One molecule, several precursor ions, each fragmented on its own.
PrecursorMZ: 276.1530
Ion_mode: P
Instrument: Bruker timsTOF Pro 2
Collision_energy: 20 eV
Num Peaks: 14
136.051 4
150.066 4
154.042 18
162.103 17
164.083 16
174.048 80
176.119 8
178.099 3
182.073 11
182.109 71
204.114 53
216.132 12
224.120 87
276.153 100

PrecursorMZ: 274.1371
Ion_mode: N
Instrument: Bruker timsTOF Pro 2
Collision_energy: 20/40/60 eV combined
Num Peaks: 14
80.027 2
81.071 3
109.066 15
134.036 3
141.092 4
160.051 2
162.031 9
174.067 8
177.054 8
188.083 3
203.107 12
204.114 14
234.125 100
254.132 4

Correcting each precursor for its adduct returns 275.1457 from 276.1530 as [M+H]+; 275.1444 from 274.1371 as [M-H]-.
Formula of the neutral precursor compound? C12H19F2N3O2. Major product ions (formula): from the [M-H]- precursor, 234.125 C12H16N3O2-, 204.114 C11H14N3O-, 177.054 C8H7N3O2-, 174.067 C9H8N3O-, 109.066 C7H9O-. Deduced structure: CCC(C)C(OC)C(=O)Nc1c(C(F)F)n[nH]c1C.
